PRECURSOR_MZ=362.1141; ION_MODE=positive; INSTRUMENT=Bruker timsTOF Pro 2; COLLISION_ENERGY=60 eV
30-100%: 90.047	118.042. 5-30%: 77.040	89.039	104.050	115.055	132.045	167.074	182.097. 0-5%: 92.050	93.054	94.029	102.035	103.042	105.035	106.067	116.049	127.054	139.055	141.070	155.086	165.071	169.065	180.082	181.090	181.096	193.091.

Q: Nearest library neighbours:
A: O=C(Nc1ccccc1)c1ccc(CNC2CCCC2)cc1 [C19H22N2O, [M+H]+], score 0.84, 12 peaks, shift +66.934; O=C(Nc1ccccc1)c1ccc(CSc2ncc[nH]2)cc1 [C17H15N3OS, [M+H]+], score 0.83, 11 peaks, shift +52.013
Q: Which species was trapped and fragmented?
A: [M+H]+
Q: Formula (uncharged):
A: C20H15N3O4
Q: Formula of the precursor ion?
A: C20H16N3O4+
Q: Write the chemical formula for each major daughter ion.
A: 104.050 C7H6N+, 90.047 C7H6+, 89.039 C7H5+
Q: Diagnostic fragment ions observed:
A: 105.035 = benzoyl, 77.040 = phenyl
Q: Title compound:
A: 4-{[5-(furan-2-yl)-2-oxo-2,3-dihydro-1,3,4-oxadiazol-3-yl]methyl}-N-phenylbenzamide
Q: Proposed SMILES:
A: O=C(Nc1ccccc1)c1ccc(Cn2nc(-c3ccco3)oc2=O)cc1
